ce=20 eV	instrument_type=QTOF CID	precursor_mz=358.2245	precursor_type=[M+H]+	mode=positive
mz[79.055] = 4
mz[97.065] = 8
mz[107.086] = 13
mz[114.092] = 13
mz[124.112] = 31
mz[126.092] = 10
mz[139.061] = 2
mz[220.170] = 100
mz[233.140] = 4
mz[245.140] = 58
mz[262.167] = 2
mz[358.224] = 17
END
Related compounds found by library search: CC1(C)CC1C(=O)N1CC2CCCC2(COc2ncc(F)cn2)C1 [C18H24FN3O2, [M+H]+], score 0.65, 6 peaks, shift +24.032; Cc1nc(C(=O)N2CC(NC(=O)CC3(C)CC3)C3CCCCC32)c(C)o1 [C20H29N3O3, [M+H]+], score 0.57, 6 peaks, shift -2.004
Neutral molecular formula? C19H27N5O2
Formula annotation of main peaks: 245.140 C13H17N4O+; 233.140 C12H17N4O+; 220.170 C14H22NO+; 126.092 C7H12NO+; 124.112 C8H14N+; 114.092 C6H12NO+; 107.086 C8H11+; 97.065 C6H9O+
SMILES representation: CC1CC(C(=O)N2CCC(NC(=O)c3nccnc3N)C23CCCC3)C1
